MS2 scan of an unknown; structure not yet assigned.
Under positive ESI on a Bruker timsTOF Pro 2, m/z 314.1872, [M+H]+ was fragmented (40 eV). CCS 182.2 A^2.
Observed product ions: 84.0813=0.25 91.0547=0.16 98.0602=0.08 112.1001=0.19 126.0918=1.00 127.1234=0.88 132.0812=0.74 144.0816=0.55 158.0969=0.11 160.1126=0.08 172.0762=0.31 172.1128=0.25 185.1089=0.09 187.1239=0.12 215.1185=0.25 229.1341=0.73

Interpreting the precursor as [M+H]+ gives M = 314.1872 - 1.0073, i.e. 313.1799 Da.
With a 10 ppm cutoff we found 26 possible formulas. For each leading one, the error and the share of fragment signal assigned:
C9H25FN7O2P +2.5 ppm, 83%
C18H23N3O2 +2.9 ppm, 100%
C8H21F2N9O2 +4.1 ppm, 97%
C11H20FN9O +7.8 ppm, 95%
Parsimony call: C18H23N3O2 (+2.9 ppm, RDBE 9) beats C8H21F2N9O2, which covers the fragments equally but needs more heteroatom kinds.
Fragment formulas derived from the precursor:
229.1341 C14H17N2O+, loss of C4H7NO
215.1185 C13H15N2O+, loss of C5H9NO
172.0762 C11H10NO+, loss of C7H14N2O
144.0816 C10H10N+, loss of C8H14N2O2
132.0812 C9H10N+, loss of C9H14N2O2
127.1234 C7H15N2+, loss of C11H9NO2
126.0918 C7H12NO+, loss of C11H12N2O
112.1001 C6H12N2+, loss of C12H12NO2
84.0813 C5H10N+, loss of C13H14N2O2
Cleavage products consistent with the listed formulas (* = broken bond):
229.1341 *N(Cc1cc(-c2ccc(C)cc2)no1)C(*)(C)C
215.1185 *CCN(*)Cc1cc(-c2ccc(C)cc2)no1
172.0762 *Cc1cc(-c2ccc(C)cc2)no1
126.0918 *CCN(C)C(=O)C(*)(C)C
It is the C18H23N3O2 compound drawn as Cc1ccc(-c2cc(CN3CCN(C)C(=O)C3(C)C)on2)cc1.
